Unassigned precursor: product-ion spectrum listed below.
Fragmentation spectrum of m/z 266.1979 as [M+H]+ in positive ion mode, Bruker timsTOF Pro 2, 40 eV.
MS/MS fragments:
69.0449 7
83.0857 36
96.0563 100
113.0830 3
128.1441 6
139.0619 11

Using [M+H]+, the arithmetic 266.1979 - 1.0073 gives 265.1906 Da for M.
Neutral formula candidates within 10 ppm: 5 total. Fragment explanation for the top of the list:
C13H23N5O +1.4 ppm, 100%
C10H24FN5O2 -2.9 ppm, 87%
C11H28N3O2P -4.9 ppm, 34%
C12H28ClN3O -5.5 ppm, 10%
C12H27NO5 +6.4 ppm, 10%
Consensus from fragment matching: C13H23N5O (+1.4 ppm error, RDBE 5).
Consistent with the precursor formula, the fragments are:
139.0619 C5H7N4O+, loss of C8H17N
128.1441 C8H18N+, loss of C5H6N4O
113.0830 C4H9N4+, loss of C9H15NO
96.0563 C4H6N3+, loss of C9H18N2O
83.0857 C6H11+, loss of C7H13N5O
69.0449 C3H5N2+, loss of C10H19N3O
For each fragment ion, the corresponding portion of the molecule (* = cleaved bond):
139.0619 *C(=O)NCc1ncn(C)n1
128.1441 *N(CC)C1CC(C)(C)C1
113.0830 *NCc1ncn(C)n1
96.0563 *Cc1ncn(C)n1
The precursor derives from 3-(3,3-dimethylcyclobutyl)-3-ethyl-1-[(1-methyl-1H-1,2,4-triazol-3-yl)methyl]urea (C13H23N5O), SMILES CCN(C(=O)NCc1ncn(C)n1)C1CC(C)(C)C1.
